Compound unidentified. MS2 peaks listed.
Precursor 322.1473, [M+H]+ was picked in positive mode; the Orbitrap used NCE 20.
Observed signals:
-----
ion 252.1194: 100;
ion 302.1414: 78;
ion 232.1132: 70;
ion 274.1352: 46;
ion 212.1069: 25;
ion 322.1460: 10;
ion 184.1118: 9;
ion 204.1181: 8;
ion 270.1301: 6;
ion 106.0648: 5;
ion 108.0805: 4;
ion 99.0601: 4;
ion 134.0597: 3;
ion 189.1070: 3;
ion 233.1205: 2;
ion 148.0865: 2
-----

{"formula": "C15H17F2N5O", "smiles": "O=C(Nc1cccc(Cc2nn[nH]n2)c1)C1CCCC(F)(F)C1"}
